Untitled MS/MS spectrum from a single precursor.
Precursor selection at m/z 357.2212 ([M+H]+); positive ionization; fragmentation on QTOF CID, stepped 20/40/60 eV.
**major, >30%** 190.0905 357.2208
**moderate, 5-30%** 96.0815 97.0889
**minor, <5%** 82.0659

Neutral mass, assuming [M+H]+: 357.2212 - 1.0073 = 356.2139 Da.
Formula: C18H32N2O3S, +1.6 ppm, RDBE 4 (one of 39 candidates at 10 ppm).
So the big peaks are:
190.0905 C8H16NO2S+, loss of C10H17NO
97.0889 C6H11N+, loss of C12H22NO3S
96.0815 C6H10N+, loss of C12H23NO3S
Hence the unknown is CCS(=O)(=O)CCN1CCCC1C(=O)N1CCCC1C1CCCC1, corresponding to C18H32N2O3S.
